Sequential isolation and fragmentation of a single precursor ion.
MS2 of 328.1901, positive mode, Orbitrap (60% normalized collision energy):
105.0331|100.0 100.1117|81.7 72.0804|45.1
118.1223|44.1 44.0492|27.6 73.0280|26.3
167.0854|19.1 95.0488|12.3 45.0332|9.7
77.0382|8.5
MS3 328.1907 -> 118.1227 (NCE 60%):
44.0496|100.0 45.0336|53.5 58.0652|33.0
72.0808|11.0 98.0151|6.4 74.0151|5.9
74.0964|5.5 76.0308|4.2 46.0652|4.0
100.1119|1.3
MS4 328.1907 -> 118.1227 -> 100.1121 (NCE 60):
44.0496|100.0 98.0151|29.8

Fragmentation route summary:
C20H26NO3+ -(C14H10O2)-> C6H16NO+ -(H2O)-> C6H14N+
Q: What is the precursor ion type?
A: [M+H]+
Q: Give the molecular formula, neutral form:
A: C20H25NO3
Q: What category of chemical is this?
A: Diphenylmethanes
Q: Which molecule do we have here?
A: Benactyzine
Q: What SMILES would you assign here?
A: c1ccc(C(O)(C(=O)OCCN(CC)CC)c2ccccc2)cc1
